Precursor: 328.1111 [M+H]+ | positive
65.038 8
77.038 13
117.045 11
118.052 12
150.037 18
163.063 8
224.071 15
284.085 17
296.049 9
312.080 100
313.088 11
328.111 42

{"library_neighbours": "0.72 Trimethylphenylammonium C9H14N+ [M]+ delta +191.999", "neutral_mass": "327.1041", "candidate_formulas": "C14H21ClF3NS (+0.9 ppm), C17H17N3O2S (-1.0 ppm), C14H18FN3O3S (-4.5 ppm), C8H17F4N3O6 (-4.7 ppm); 30 CHNOPSFCl formulas within 5 ppm", "formula": "C17H17N3O2S", "neutral_losses": "CH3 (a methyl radical) to 313.088", "diagnostic_ions": "77.038 = phenyl", "smiles": "c1(OC)cc(-c2nnc(SC)n2-c2ccccc2)ccc1OC", "instrument": "Orbitrap ID-X, MSn scans merged into one pseudo-MS2", "collision_energy": "stepped or merged NCE 20/40/45/60"}
